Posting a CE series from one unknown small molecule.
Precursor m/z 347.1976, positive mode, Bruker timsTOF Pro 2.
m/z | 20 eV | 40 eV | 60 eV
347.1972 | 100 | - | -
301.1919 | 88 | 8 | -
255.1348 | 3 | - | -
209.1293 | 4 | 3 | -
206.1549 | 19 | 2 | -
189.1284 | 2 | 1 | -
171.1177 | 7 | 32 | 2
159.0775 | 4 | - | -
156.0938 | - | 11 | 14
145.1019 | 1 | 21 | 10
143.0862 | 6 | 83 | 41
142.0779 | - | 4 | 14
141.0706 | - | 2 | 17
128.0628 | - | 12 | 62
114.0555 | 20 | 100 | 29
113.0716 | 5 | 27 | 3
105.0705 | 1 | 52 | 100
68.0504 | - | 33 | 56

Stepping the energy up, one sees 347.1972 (C19H27N2O4+) lose its lead to 105.0705 (C8H9+).
1. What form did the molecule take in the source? [M+H]+
2. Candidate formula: C19H26N2O4
3. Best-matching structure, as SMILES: N(CC1(c2ccccc2C)CCOCC1)C(=O)C1CCC(C(=O)O)N1
